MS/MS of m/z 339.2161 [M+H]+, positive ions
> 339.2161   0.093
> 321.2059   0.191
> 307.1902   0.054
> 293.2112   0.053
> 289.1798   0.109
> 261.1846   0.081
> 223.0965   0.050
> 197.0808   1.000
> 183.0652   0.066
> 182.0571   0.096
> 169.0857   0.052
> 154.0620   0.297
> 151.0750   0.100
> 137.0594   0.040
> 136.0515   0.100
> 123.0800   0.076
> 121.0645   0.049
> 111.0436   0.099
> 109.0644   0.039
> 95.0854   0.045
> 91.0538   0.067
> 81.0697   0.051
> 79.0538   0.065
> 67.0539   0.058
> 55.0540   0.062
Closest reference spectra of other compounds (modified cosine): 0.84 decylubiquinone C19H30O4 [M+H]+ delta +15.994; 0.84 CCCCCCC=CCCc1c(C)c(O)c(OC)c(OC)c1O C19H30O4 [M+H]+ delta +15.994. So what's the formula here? C19H30O5. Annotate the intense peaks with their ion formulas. 321.2059 C19H29O4+, 289.1798 C18H25O3+, 197.0808 C10H13O4+, 182.0571 C9H10O4+, 154.0620 C8H10O3+, 151.0750 C9H11O2+, 136.0515 C8H8O2+, 111.0436 C6H7O2+. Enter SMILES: C1(OC)=C(OC)C(=O)C(CCCCCCCCCCO)=C(C)C1=O. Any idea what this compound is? idebenone. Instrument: Orbitrap ID-X. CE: NCE 15/20/60 merged.
